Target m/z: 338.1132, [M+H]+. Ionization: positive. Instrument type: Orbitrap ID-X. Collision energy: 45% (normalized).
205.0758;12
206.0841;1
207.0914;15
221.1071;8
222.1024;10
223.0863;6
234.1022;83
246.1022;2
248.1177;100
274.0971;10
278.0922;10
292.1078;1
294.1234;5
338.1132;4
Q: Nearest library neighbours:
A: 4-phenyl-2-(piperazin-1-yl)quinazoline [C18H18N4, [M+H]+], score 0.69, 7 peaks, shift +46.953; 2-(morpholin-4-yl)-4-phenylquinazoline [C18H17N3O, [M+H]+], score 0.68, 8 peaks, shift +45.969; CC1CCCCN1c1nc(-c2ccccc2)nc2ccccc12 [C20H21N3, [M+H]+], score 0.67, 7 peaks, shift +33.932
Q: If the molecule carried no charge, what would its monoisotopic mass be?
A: 337.1063
Q: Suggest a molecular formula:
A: C18H15N3O4
Q: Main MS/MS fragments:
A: 248.1177 C16H14N3+, 234.1022 C15H12N3+, 207.0914 C14H11N2+
Q: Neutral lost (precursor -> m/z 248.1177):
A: C2H2O4
Q: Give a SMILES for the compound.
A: O=C(O)CC(Nc1nc(-c2ccccc2)nc2ccccc12)C(=O)O
